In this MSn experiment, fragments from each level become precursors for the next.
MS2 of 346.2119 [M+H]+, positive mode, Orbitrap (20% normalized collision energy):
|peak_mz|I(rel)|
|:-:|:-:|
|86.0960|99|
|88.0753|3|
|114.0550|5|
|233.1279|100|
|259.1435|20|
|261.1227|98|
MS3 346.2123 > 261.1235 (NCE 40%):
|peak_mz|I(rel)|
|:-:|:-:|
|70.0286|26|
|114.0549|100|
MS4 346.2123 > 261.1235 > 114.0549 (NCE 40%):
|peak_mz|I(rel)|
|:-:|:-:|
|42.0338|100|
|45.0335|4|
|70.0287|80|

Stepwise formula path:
C19H28N3O3+ -(C5H11N)-> C14H17N2O3+ -(C9H9NO)-> C5H8NO2+
{"formula": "C19H27N3O3", "smiles": "O=C(NC(Cc1ccccc1)C(=O)N1CCCCC1)N1CCOCC1"}
